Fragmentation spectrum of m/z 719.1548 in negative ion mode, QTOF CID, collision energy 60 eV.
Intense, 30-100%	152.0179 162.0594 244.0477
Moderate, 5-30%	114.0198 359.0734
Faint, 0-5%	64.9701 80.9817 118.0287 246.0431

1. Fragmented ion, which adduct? [2M-H]-
2. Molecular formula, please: C14H20N2O5S2
3. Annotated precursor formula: C28H39N4O10S4-
4. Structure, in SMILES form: CC1CCN(S(=O)(=O)c2ccc(C(=O)NC(C)C(=O)O)s2)CC1
